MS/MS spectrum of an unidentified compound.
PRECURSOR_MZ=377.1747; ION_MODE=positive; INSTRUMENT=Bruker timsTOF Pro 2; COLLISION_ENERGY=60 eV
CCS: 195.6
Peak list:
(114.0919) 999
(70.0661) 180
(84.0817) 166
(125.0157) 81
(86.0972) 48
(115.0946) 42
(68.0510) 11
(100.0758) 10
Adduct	[M+H]+
Neutral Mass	376.1666
Precursor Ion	C19H26ClN4O2+
Fragments	114.0919 C6H12NO+; 84.0817 C5H10N+; 70.0661 C4H8N+
Diagnostic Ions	125.0157 = chlorobenzyl
Formula	C19H25ClN4O2
Rdbe	9
Groups	amide, tertiary amine, benzene ring, morpholine, pyrazole, aryl chloride
Smiles	C1COCCN1CCn1cc(NC(=O)C(C)(C)c2ccccc2Cl)cn1
